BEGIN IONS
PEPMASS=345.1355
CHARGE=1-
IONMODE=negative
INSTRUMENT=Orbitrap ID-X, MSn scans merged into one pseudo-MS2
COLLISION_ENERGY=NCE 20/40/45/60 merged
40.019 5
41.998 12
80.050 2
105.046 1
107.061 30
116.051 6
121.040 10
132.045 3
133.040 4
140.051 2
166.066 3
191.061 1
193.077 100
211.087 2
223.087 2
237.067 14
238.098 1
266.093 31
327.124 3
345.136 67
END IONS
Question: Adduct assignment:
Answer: [M-H]-
Question: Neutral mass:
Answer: 346.1430
Question: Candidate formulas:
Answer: C20H18N4O2 (-0.6 ppm), C12H22N6O4S (+1.3 ppm), C10H27N4O5PS (-3.5 ppm); 37 CHNOPSFCl formulas within 5 ppm
Question: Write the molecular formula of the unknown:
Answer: C20H18N4O2
Question: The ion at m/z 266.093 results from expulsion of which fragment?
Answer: C5H5N
Question: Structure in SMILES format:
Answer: N(C(=O)c1cccc(NC(=O)c2cccnc2)c1C)c1cc(C)ccn1
